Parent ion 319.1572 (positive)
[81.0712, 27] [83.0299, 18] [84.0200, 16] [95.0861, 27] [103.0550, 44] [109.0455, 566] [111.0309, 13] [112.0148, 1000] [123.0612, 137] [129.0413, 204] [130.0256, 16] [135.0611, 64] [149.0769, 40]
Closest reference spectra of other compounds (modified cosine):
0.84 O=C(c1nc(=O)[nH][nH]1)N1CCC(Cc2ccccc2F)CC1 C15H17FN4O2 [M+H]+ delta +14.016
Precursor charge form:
[M+H]+
Neutral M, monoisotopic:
318.1492
Which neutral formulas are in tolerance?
C16H19FN4O2 (+2.3 ppm), C16H27FOS2 (+3.7 ppm), C10H24ClFN4O4 (+9.2 ppm); 38 CHNOPSFCl formulas within 10 ppm
Formula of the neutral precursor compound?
C16H19FN4O2
Identify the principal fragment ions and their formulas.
149.0769 C10H10F+, 135.0611 C9H8F+, 129.0413 C3H5N4O2+, 123.0612 C8H8F+, 112.0148 C3H2N3O2+, 109.0455 C7H6F+
Structure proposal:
O=C(NCC1(c2cccc(F)c2)CCCCC1)c1nc(=O)[nH][nH]1
Instrument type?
Bruker timsTOF Pro 2
Which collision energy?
40 eV
CCS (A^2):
175.7
